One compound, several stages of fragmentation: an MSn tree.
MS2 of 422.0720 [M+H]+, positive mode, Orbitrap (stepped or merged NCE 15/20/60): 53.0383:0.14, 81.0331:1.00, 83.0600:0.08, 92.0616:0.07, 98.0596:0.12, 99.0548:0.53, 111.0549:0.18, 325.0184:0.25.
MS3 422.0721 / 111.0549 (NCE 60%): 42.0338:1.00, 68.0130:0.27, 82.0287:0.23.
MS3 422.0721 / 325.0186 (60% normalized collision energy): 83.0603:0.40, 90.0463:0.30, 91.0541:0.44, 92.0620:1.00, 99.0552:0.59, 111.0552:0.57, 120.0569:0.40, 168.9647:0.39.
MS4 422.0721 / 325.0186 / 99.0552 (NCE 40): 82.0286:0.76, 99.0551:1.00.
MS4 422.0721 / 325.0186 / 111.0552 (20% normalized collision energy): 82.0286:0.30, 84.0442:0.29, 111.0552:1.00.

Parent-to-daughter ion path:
C18H21BrN3O4+, minus C13H14BrNO3 gives C5H7N2O+
C18H21BrN3O4+, minus C5H7NO gives C13H14BrN2O3+, minus C9H7BrO2 gives C4H7N2O+
C18H21BrN3O4+, minus C5H7NO gives C13H14BrN2O3+, minus C8H7BrO2 gives C5H7N2O+
{"formula": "C18H20BrN3O4", "class": "Phenol ethers", "smiles": "O=C(CC(C)=NNC(=O)COc1ccc(C)cc1Br)NCc1ccco1"}
